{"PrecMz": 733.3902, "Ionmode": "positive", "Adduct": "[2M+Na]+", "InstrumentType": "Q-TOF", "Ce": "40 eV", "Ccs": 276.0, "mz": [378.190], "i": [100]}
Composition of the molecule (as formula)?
C19H25N5O2
Formula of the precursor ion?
C38H50N10NaO4+
